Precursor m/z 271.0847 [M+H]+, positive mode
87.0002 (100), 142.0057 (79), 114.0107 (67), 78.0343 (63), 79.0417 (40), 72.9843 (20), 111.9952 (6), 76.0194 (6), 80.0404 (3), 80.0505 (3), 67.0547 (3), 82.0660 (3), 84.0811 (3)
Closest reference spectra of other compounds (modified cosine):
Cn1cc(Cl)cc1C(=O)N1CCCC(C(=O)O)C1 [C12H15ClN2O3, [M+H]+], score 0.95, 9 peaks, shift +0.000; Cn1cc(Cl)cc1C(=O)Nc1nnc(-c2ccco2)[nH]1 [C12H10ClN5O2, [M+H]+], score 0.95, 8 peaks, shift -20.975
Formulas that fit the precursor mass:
C12H15ClN2O3 (+1.1 ppm), C8H16FN2O5P (-2.5 ppm), C11H20Cl2O3 (-5.7 ppm), C13H10N4O3 (+7.9 ppm); 29 CHNOPSFCl formulas within 10 ppm
Elemental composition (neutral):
C12H15ClN2O3
What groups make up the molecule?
carboxylic acid; amide; piperidine; aryl chloride
Connectivity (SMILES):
Cn1cc(Cl)cc1C(=O)N1CCC(C(=O)O)CC1
MS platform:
Bruker timsTOF Pro 2
Collision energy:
60 eV
Collision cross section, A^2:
160.9
